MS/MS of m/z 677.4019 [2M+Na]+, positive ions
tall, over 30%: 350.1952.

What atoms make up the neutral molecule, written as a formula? C18H25N5O. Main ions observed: 350.1952 C18H25N5NaO+. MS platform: Bruker timsTOF Pro 2. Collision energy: 20 eV. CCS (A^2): 273.3.
